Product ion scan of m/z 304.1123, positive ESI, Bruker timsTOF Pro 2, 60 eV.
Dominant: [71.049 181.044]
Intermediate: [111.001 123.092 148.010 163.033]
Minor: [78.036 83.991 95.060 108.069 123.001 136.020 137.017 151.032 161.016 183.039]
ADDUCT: [M+H]+
NEUTRAL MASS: 303.1041
CANDIDATE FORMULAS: C10H12F3N7O (-1.7 ppm), C15H17N3O2S (+2.9 ppm), C10H17F4N3OS (+7.2 ppm), C8H20ClFN5O2P (+7.6 ppm), C9H17ClF3N5O (-7.7 ppm); 44 CHNOPSFCl formulas within 10 ppm
FORMULA: C15H17N3O2S
FRAGMENTS: 181.044 C8H9N2OS+, 163.033 C8H7N2S+, 161.016 C8H5N2S+, 148.010 C7H4N2S+, 123.092 C7H11N2+, 123.001 C5H3N2S+, 95.060 C5H7N2+, 71.049 C4H7O+
RDBE: 9
SMILES: CCN(C(=O)c1csc(C2CCCO2)n1)c1ccncc1
